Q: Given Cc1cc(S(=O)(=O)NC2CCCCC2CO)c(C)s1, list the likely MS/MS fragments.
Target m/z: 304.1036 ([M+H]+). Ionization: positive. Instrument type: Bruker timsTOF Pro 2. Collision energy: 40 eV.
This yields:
111.0270	100
95.0863	53
174.9892	53
112.0347	36
127.0221	34
77.0394	13
97.0116	11
93.0706	7
